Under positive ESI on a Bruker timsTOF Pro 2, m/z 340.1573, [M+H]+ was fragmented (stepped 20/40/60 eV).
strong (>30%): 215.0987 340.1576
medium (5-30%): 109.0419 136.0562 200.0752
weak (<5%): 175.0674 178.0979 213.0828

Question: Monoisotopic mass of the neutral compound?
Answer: 339.1495
Question: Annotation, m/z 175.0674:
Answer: C10H8FN2+
Question: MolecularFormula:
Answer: C18H18FN5O
Question: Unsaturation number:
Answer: 12
Question: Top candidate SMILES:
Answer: O=C(c1cn(C)cn1)N1CCCC1c1nc(-c2ccccc2F)c[nH]1
